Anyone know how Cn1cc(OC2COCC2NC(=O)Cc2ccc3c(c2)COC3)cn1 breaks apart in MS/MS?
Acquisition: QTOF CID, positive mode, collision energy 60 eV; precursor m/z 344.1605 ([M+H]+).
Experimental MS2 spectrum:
peaks <- data.frame(mass = c(77.039, 79.055, 86.060, 99.056, 103.055, 105.070, 111.056, 131.050, 133.065),
  rel = c(15, 14, 3, 21, 11, 100, 8, 4, 9))
CCS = 173.2
